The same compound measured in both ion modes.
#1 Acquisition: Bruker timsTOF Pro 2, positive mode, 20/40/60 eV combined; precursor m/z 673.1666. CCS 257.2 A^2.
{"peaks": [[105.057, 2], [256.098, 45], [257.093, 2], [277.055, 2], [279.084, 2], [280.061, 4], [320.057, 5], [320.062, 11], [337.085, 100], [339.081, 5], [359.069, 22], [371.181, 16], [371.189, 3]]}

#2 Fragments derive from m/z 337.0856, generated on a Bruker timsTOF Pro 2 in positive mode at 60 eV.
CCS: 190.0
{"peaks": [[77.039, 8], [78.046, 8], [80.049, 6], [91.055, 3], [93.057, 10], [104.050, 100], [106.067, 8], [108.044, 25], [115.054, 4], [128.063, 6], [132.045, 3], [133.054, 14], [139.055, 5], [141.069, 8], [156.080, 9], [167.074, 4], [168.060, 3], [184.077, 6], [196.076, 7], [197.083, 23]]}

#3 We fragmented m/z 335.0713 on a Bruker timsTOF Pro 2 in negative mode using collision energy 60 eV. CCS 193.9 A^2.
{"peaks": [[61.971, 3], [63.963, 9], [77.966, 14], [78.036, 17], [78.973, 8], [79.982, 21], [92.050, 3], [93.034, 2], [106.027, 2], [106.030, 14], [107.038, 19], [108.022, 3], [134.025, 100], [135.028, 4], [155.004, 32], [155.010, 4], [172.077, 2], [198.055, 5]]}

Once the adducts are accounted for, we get 336.0797 from 673.1666 as [2M+H]+; 336.0783 from 337.0856 as [M+H]+; 336.0786 from 335.0713 as [M-H]-.
1. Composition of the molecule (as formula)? C15H16N2O5S
2. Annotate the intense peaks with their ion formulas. from the [M+H]+ precursor, 156.080 C11H10N+, 133.054 C8H7NO+, 108.044 C6H6NO+, 104.050 C7H6N+, 78.046 C6H6+
3. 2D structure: COCC(=O)Nc1ccc(Oc2ccc(S(N)(=O)=O)cc2)cc1
4. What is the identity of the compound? 2-methoxy-N-[4-(4-sulfamoylphenoxy)phenyl]acetamide
